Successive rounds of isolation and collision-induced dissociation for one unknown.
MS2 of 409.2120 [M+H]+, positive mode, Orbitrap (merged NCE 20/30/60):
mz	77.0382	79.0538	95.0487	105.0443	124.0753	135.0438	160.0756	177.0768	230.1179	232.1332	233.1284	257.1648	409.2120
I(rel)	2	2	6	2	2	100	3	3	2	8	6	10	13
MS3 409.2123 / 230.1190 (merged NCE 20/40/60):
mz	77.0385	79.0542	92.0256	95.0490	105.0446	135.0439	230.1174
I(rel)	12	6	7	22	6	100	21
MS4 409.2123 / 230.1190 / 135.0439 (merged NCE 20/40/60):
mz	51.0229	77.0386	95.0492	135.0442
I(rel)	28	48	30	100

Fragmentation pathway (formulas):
C24H29N2O4+, minus C10H13NO2 gives C14H16NO2+, minus C6H9N gives C8H7O2+
Question: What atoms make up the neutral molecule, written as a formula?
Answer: C24H28N2O4
Question: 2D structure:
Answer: COc1ccccc1C(=O)N1CCC(COc2ccccc2C(=O)NC2CC2)CC1
